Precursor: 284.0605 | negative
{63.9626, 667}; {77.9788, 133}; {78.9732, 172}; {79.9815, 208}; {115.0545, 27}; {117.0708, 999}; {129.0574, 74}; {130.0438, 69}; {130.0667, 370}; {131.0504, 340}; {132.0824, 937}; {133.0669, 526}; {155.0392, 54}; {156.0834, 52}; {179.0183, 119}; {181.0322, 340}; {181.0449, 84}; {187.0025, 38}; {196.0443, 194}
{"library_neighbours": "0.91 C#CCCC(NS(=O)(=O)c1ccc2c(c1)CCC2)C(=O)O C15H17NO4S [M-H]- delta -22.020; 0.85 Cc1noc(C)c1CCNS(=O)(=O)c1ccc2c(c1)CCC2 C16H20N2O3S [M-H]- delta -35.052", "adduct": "[M-H]-", "formula": "C12H15NO5S", "fragments": "196.0443 C9H10NO2S-; 181.0322 C9H9O2S-; 179.0183 C9H7O2S-; 117.0708 C9H9-; 79.9815 H2NO2S-; 78.9732 HNO2S-; 63.9626 O2S-", "smiles": "O=C(O)C(CO)NS(=O)(=O)c1ccc2c(c1)CCC2", "name": "2-(2,3-dihydro-1H-indene-5-sulfonamido)-3-hydroxypropanoic acid", "instrument": "Bruker timsTOF Pro 2", "collision_energy": "60 eV"}
